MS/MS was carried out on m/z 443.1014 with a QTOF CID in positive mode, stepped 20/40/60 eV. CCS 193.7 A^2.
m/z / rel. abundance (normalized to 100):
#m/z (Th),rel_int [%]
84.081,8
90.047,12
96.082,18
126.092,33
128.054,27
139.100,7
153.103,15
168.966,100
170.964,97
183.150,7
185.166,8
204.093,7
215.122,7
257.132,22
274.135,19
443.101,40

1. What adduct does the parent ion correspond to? [M+H]+
2. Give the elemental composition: C19H27BrN2O3S
3. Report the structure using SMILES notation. CC(C)C(=O)NCC1CCCN(C(=O)CS(=O)Cc2ccc(Br)cc2)C1
